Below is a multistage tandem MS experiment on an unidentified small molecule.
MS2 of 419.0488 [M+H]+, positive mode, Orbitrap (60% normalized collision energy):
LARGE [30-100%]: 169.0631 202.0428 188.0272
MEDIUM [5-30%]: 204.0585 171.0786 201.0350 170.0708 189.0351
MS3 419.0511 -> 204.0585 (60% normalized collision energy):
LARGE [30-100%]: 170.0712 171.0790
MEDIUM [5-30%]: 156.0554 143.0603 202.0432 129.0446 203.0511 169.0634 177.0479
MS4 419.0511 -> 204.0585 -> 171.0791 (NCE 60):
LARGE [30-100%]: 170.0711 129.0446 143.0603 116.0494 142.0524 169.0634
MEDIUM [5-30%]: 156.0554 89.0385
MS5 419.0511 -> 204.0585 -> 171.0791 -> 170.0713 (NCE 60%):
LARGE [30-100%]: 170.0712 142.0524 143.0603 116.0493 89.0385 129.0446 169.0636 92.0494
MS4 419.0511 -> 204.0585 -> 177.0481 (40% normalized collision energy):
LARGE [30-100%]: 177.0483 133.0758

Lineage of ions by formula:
C19H17Cl2N4OS+ -(C9H7Cl2NO)-> C10H10N3S+ -(HS)-> C10H9N3+ -(H)-> C10H8N3+
C19H17Cl2N4OS+ -(C9H7Cl2NO)-> C10H10N3S+ -(CHN)-> C9H9N2S+
Give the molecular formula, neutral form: C19H16Cl2N4OS. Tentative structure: N#Cc1cc2c(nc1SCC(=O)Nc1cc(Cl)ccc1Cl)C1CCN2CC1.
